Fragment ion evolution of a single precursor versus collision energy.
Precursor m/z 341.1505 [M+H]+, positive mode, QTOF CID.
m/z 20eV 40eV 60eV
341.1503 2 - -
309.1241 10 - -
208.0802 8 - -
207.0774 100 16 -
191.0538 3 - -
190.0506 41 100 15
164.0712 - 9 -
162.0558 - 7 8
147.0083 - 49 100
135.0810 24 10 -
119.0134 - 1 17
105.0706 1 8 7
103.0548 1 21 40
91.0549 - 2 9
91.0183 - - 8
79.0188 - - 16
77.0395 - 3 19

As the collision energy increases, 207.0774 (C10H11N2O3+) gives way to 147.0083 (C8H3O3+) as the dominant ion.
Q: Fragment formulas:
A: 309.1241 C18H17N2O3+, 207.0774 C10H11N2O3+, 190.0506 C10H8NO3+, 147.0083 C8H3O3+, 135.0810 C9H11O+, 119.0134 C7H3O2+, 103.0548 C8H7+, 77.0395 C6H5+
Q: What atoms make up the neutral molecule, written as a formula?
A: C19H20N2O4
Q: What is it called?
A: N-(2-methoxy-1-phenylethyl)-5-oxo-2,3,4,5-tetrahydro-1,4-benzoxazepine-7-carboxamide
Q: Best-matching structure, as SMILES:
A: COCC(NC(=O)c1ccc2c(c1)C(=O)NCCO2)c1ccccc1
